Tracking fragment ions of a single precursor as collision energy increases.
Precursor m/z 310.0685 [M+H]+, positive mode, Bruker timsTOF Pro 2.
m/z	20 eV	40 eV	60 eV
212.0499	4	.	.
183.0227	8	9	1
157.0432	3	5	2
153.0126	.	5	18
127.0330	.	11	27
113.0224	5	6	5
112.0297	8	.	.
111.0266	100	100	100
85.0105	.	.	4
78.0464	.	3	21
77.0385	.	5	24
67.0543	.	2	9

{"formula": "C13H15N3O2S2", "name": "3-[(5-methylthiophen-2-yl)methyl]-1-{4H,6H,7H-pyrano[4,3-d][1,3]thiazol-2-yl}urea", "smiles": "s1c(NC(=O)NCc2ccc(C)s2)nc2c1COCC2"}
